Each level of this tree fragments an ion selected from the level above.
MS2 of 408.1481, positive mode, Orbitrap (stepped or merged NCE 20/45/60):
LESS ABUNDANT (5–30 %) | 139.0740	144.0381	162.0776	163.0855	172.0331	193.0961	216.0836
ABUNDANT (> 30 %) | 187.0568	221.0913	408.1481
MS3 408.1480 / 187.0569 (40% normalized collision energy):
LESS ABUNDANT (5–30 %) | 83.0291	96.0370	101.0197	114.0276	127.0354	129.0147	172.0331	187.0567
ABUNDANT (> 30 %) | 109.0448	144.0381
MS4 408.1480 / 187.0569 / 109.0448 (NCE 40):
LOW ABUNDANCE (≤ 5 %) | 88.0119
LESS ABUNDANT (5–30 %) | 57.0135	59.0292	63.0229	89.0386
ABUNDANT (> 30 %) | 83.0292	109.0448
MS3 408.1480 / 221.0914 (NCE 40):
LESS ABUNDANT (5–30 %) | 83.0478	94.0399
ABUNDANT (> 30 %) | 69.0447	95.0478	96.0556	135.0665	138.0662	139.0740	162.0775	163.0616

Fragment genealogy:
C18H20F2N5O4+, minus C9H11N5O2 gives C9H9F2O2+, minus C2H3FO2 gives C7H6F+
{"adduct": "[M+H]+", "formula": "C18H19F2N5O4", "smiles": "COc1cc(OC)c(F)c(COc2cnc(Nc3cnn(CCO)c3)nc2)c1F"}
